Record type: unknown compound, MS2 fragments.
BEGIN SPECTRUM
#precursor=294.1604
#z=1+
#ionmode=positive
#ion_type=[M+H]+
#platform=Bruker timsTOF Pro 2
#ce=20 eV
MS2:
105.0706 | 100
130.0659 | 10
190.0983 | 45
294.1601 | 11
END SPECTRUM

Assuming [M+H]+, subtracting the adduct gives 294.1604 - 1.0073 = 293.1531 Da for the neutral.
Tolerance 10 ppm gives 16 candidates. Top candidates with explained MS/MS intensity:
C18H19N3O +1.1 ppm, 100%
C8H17F2N9O +2.4 ppm, 100%
C15H20FN3O2 -2.8 ppm, 100%
C8H20FN9S -5.2 ppm, 100%
C11H16FN9 +6.3 ppm, 100%
No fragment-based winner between C18H19N3O and C11H16FN9; C18H19N3O is assigned (+1.1 ppm, RDBE 11).
Product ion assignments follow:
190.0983 C10H12N3O+, loss of C8H8
130.0659 C9H8N+, loss of C9H12N2O
105.0706 C8H9+, loss of C10H11N3O
It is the C18H19N3O compound drawn as CC(NC(=O)NC(C)c1ccc(C#N)cc1)c1ccccc1.
